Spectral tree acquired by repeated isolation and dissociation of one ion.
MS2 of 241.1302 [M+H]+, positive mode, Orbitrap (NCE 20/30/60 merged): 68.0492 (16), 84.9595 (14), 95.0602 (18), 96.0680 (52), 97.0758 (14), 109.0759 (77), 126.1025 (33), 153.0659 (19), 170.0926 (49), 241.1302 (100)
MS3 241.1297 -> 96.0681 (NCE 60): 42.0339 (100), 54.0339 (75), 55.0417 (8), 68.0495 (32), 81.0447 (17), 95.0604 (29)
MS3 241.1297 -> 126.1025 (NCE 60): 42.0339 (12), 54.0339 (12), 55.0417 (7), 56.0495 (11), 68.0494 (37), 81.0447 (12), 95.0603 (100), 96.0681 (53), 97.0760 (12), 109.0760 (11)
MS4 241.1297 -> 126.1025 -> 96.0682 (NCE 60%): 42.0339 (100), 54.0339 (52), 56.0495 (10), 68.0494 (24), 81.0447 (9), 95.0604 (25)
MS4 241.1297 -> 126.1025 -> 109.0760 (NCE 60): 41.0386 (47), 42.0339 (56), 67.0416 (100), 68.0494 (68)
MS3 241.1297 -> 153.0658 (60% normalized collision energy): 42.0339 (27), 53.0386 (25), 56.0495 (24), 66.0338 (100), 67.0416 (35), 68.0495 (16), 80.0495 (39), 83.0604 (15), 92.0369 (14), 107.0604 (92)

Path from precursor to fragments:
C10H17N4O3+ -(C5H9N2O3)-> C5H8N2+
C10H17N4O3+ -(C4H5NO3)-> C6H12N3+ -(CH4N)-> C5H8N2+
C10H17N4O3+ -(C4H5NO3)-> C6H12N3+ -(H3N)-> C6H9N2+
C10H17N4O3+ -(C3H8N2O)-> C7H9N2O2+
Based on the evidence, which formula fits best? C10H16N4O3. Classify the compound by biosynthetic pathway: Amino acids and Peptides > Small peptides. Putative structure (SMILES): Cn1cncc1CC(NC(=O)CCN)C(=O)O. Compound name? Anserine. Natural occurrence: Pyropia yezoensis, Caenorhabditis elegans.
